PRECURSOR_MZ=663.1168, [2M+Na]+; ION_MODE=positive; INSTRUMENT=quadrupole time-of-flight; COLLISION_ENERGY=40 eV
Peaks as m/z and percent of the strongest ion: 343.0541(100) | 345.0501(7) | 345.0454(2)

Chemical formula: C15H16N2O2S2
